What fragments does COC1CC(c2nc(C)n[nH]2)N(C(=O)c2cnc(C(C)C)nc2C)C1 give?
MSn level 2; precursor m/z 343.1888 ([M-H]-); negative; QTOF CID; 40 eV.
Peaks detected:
108.0564 / 5 C5H6N3-; 120.0571 / 70 C6H6N3-; 122.0730 / 67 C6H8N3-
132.0569 / 22 C7H6N3-; 135.0934 / 90 C8H11N2-; 137.0597 / 7
147.0675 / 12 C7H7N4-; 149.0836 / 7 C7H9N4-; 152.0834 / 5 C7H10N3O-
160.0882 / 58 C9H10N3-; 164.0830 / 9 C8H10N3O-; 173.0593 / 6
175.0628 / 11 C8H7N4O-; 178.0984 / 5 C9H12N3O-; 188.0834 / 100 C10H10N3O-
311.1623 / 6 C16H19N6O-
